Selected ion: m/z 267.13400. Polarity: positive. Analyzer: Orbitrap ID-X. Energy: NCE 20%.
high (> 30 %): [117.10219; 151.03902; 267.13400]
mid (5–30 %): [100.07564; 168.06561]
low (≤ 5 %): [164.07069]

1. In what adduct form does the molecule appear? [M+H]+
2. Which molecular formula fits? C13H18N2O4
3. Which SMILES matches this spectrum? COc1ccc(O)c(C(=O)NCC2CNCCO2)c1
4. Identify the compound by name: 2-hydroxy-5-methoxy-N-[(morpholin-2-yl)methyl]benzamide
